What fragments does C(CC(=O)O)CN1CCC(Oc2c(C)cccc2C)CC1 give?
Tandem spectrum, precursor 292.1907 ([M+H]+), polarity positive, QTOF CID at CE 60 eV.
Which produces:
strong (>30%): 98.0967 [C6H12N+]
medium (5-30%): 70.0652 [C4H8N+] 82.0654 [C5H8N+] 84.0810 [C5H10N+] 87.0441 [C4H7O2+] 96.0809 [C6H10N+] 98.0601 [C5H8NO+] 112.1125 [C7H14N+]
Collision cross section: 172.5
